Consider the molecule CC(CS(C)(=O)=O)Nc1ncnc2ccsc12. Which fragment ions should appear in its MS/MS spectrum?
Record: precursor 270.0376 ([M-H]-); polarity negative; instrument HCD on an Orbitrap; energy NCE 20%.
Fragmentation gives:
63.9619 7 O2S-
78.9854 94 CH3O2S-
93.0010 100 C2H5O2S-
150.0125 15 C6H4N3S-
176.0282 9 C8H6N3S-
270.0369 42 C10H12N3O2S2-
